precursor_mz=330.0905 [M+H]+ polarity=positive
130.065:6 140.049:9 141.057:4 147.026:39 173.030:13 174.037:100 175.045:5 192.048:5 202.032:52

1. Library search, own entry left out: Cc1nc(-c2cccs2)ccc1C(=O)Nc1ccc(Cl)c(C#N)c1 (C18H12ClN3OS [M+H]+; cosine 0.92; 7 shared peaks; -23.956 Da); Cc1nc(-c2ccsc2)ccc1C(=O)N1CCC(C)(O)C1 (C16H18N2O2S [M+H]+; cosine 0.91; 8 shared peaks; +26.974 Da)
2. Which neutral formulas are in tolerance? C16H15N3O3S (-0.6 ppm), C9H9F6N7 (+2.6 ppm), C16H18ClF2NS (+4.8 ppm); 37 CHNOPSFCl formulas within 5 ppm
3. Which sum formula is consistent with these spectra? C16H15N3O3S
4. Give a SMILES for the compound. Cc1nc(-c2cccs2)ccc1C(=O)NC1CCC(=O)NC1=O
5. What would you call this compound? N-(2,6-dioxopiperidin-3-yl)-2-methyl-6-(thiophen-2-yl)pyridine-3-carboxamide
6. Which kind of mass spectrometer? Orbitrap ID-X
7. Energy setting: NCE 60
